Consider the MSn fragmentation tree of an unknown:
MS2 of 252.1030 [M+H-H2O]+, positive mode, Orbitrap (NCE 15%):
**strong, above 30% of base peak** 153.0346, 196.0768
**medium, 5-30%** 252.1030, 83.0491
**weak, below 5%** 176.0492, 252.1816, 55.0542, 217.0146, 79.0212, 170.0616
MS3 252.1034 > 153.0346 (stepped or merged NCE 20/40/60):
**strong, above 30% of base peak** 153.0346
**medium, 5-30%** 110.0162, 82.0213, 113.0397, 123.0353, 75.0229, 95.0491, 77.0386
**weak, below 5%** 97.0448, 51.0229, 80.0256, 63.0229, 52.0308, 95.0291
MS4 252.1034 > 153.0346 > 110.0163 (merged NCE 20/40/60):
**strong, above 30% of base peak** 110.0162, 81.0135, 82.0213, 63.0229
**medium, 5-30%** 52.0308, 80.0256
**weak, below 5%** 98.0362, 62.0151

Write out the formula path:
C13H15FNO3+ -(C5H9NO)-> C8H6FO2+ -(C2H3O)-> C6H3FO+
1. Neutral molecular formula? C13H16FNO4
2. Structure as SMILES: COc1ccc(C(=O)NC(C)C(C)C(=O)O)c(F)c1
3. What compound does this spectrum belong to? 3-[(2-fluoro-4-methoxyphenyl)formamido]-2-methylbutanoic acid
